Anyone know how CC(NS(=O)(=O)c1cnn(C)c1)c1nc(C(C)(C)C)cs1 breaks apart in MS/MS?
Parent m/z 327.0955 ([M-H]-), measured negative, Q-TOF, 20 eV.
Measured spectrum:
|| m/z (Th) || height ||
|| 140.0534 || 999 ||
|| 327.0946 || 700 ||
|| 125.0312 || 56 ||
|| 145.0080 || 55 ||
|| 186.0337 || 35 ||
Ion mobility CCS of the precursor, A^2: 192.5
